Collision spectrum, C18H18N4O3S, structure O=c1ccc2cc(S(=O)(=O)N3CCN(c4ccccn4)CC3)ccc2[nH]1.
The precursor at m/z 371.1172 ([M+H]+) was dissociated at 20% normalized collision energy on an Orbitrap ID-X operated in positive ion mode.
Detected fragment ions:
strong (>30%): 371.117 [C18H19N4O3S+]
medium (5-30%): 95.060 [C5H7N2+]
